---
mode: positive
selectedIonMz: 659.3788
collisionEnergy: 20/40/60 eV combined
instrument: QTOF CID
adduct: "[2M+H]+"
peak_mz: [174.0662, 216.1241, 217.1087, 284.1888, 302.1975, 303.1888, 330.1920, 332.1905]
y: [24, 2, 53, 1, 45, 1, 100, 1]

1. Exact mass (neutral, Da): 329.1852
2. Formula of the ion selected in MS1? C34H47N10O4+
3. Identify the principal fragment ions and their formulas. 330.1920 C17H24N5O2+, 302.1975 C16H24N5O+, 217.1087 C11H13N4O+, 174.0662 C9H8N3O+
4. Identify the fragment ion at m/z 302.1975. C16H24N5O+
5. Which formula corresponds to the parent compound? C17H23N5O2
6. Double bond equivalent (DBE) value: 9
7. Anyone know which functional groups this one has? amide, lactam, piperazine, pyrazole
8. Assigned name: 4-[5-(1-methyl-1H-pyrrol-3-yl)-1H-pyrazole-3-carbonyl]-3-(2-methylpropyl)piperazin-2-one
9. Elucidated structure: c1cn(C)cc1-c1cc(C(=O)N2CCNC(=O)C2CC(C)C)n[nH]1
